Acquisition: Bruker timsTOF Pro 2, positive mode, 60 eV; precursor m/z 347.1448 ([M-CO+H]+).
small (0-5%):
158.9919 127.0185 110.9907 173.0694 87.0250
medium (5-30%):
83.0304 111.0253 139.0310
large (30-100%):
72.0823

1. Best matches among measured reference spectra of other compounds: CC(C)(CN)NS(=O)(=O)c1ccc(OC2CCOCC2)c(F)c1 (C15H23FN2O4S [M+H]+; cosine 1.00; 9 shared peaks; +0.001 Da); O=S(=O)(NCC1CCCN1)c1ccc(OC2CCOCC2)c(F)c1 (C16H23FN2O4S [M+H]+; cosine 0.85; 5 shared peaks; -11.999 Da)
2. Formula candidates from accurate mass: C10H27N6O3PS2 (+0.2 ppm), C16H26N2O4S2 (-2.6 ppm), C14H17F3N6O3 (+2.7 ppm), C19H20ClFN4O (+3.9 ppm), C19H28ClFS2 (+5.2 ppm); 115 CHNOPSFCl formulas within 10 ppm
3. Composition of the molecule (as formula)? C16H26N2O4S2
4. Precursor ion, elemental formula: C15H27N2O3S2+
5. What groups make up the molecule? sulfone, urea, thiophene
6. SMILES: CCCOC1CCCN(C(=O)NCc2ccc(S(C)(=O)=O)s2)CC1
